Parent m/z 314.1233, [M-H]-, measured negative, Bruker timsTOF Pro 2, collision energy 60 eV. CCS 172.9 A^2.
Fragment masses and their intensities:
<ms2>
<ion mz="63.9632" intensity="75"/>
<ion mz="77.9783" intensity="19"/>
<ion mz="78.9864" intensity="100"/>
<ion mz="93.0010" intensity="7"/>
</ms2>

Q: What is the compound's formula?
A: C15H22FNO3S
Q: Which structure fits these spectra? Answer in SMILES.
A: CC(C)CS(=O)(=O)CC(=O)NC(C)(C)c1cccc(F)c1
